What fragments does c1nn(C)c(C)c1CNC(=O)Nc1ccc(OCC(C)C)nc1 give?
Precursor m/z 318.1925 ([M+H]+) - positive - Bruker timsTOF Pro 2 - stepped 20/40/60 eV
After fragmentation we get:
97.0762 279 C5H9N2+
109.0764 940 C6H9N2+
119.0245 314 C6H3N2O+
126.1031 82 C6H12N3+
137.0351 789 C6H5N2O2+
152.0824 102 C7H10N3O+
262.1307 999 C12H16N5O2+
318.1932 236 C16H24N5O2+
Ion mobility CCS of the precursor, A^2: 185.9
